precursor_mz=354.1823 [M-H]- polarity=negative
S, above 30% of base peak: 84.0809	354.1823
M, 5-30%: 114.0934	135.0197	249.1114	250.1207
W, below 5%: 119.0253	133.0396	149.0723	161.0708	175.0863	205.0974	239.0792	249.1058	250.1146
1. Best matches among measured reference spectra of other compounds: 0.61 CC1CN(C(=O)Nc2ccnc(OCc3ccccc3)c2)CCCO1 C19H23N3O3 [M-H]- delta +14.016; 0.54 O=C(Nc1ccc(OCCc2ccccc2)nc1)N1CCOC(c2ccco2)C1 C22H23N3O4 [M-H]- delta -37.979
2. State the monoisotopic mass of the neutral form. 355.1896
3. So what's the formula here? C20H25N3O3
4. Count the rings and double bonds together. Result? 10
5. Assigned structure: CC1CN(C(=O)Nc2ccc(OCCc3ccccc3)nc2)CCCO1
6. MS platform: Bruker timsTOF Pro 2
7. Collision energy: 20/40/60 eV combined
8. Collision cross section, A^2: 222.1
